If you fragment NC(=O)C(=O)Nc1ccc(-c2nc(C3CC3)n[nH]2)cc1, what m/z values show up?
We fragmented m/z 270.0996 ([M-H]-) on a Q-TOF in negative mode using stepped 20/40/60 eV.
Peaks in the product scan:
strong (>30%): 199.0984 [C11H11N4-]
medium (5-30%): 270.0997 [C13H12N5O2-] 227.0938 [C12H11N4O-] 117.0475 [C7H5N2-]
weak (<5%): 225.0753 225.0698 131.0486 129.0467 [C8H5N2-]
Ion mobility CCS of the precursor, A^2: 170.0
